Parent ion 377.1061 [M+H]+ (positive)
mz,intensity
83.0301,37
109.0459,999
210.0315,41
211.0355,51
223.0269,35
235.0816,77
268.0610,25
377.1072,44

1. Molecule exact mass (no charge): 376.0981
2. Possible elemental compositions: C15H16F4N4OS (+1.9 ppm), C10H21ClN4O9 (-2.3 ppm), C17H17FN4O3S (-4.6 ppm); 144 CHNOPSFCl formulas within 10 ppm
3. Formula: C15H16F4N4OS
4. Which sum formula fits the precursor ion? C15H17F4N4OS+
5. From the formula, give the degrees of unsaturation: 8
6. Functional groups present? thioether; benzene ring; morpholine; trifluoromethyl; aryl fluoride
7. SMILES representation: N1(c2nnc(SCc3ccc(F)cc3)n2CC(F)(F)F)CCOCC1
8. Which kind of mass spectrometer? Bruker timsTOF Pro 2
9. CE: 40 eV
10. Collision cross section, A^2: 176.5
